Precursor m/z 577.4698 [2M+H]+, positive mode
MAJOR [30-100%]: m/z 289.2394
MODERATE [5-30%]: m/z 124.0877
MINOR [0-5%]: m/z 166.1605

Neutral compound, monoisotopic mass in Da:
288.2314
Empirical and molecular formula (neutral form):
C17H28N4
Predicted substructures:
secondary amine
Top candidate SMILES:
CC1=CCCC(C)C1CNC(C)c1nnc2n1CCCC2
Which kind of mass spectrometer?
Bruker timsTOF Pro 2
Energy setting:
20 eV
Collision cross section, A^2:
252.7
